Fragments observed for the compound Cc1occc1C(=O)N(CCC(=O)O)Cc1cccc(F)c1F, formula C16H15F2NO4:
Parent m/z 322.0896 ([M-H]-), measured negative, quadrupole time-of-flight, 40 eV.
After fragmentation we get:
strong (30-100%): 100.020	113.021	120.026. medium (5-30%): 93.015	183.045. weak (0-5%): 81.035	106.031	108.046	123.033	136.039	202.064	230.062.
Collision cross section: 173.7
